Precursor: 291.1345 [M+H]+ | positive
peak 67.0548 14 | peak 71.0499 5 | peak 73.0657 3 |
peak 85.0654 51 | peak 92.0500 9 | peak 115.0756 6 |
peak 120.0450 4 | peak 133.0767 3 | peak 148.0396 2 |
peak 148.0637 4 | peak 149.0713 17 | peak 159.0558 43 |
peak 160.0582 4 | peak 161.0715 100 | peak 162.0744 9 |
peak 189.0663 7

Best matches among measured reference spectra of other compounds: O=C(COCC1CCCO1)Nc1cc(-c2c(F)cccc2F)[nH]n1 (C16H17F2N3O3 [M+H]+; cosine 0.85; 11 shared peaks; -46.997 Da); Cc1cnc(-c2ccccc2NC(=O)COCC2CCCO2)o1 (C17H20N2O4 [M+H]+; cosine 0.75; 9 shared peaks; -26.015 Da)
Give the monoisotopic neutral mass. 290.1267
Possible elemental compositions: C15H18N2O4 (+2.0 ppm), C9H19N6O3P (+5.5 ppm), C9H20F2N2O6 (-5.9 ppm), C16H19FN2S (+6.6 ppm), C8H15FN8O3 (+7.3 ppm); 28 CHNOPSFCl formulas within 10 ppm
Give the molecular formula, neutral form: C15H18N2O4
Top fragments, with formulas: 189.0663 C10H9N2O2+, 161.0715 C9H9N2O+, 159.0558 C9H7N2O+, 149.0713 C8H9N2O+, 115.0756 C6H11O2+, 92.0500 C6H6N+, 85.0654 C5H9O+, 67.0548 C5H7+
Assigned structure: Cc1nc2c(NC(=O)COCC3CCCO3)cccc2o1
Instrument: Bruker timsTOF Pro 2
Which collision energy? 40 eV
CCS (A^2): 164.1
